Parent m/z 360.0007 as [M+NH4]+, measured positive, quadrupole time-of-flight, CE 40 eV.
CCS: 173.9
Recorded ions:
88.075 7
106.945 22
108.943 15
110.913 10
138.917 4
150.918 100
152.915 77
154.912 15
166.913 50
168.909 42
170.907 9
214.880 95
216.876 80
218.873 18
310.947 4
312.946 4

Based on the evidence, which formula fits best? C10H12Cl2N2O3S2. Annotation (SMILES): COCCN(CCC#N)S(=O)(=O)c1cc(Cl)sc1Cl.
